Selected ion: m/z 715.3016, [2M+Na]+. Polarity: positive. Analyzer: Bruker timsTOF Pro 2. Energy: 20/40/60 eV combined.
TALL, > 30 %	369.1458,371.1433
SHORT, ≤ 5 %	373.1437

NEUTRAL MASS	346.1560
FORMULA	C18H23ClN4O
